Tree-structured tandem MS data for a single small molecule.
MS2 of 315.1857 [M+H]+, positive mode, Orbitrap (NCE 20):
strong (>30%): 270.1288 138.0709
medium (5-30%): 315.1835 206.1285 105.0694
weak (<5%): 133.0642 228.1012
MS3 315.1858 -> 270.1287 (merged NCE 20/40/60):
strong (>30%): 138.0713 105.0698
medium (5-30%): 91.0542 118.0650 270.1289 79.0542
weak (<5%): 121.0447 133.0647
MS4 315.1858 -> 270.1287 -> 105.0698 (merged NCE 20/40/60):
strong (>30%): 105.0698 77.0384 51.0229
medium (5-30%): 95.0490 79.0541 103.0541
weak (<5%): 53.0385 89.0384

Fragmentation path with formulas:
C19H24FN2O+ -(C2H7N)-> C17H17FNO+ -(C9H8FNO)-> C8H9+
formula	C19H23FN2O
smiles	CN(C)C(CNC(=O)CCc1ccccc1)c1ccc(F)cc1
